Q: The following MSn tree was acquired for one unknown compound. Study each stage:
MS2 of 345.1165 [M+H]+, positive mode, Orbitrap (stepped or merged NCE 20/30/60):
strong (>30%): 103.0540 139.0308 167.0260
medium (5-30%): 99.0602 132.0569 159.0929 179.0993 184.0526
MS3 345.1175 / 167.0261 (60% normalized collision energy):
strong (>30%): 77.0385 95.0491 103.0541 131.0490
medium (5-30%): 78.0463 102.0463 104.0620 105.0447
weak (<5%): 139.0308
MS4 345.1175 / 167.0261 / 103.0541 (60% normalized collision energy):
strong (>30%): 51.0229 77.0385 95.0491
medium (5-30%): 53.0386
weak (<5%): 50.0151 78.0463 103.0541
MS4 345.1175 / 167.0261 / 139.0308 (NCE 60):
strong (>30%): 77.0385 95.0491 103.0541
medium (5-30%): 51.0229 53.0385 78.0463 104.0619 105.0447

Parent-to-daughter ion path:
C16H20ClF2N2O2+, minus C7H12F2N2O gives C9H8ClO+, minus CHClO gives C8H7+
C16H20ClF2N2O2+, minus C7H12F2N2O gives C9H8ClO+, minus CO gives C8H8Cl+
What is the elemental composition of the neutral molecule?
C16H19ClF2N2O2
Compound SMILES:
O=C(NC1CCC(F)(F)CC1)NC1CCOc2c(Cl)cccc21
